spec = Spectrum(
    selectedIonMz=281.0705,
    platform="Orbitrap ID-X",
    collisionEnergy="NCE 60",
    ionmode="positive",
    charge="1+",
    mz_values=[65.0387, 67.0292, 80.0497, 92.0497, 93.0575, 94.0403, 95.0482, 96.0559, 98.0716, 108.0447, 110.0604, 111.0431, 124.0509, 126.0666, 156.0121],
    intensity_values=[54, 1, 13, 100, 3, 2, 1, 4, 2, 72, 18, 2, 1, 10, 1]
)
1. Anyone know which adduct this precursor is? [M+H]+
2. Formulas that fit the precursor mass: C11H12N4O3S (+0.8 ppm), C11H9F5N2O (-1.0 ppm), C7H15ClF2N2O5 (-1.9 ppm); 20 CHNOPSFCl formulas within 5 ppm
3. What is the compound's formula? C11H12N4O3S
4. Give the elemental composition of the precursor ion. C11H13N4O3S+
5. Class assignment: Benzenoids > Benzene and substituted derivatives > Benzenesulfonamides
6. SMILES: COc1nccnc1NS(=O)(=O)c1ccc(N)cc1
7. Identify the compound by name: Sulfalene
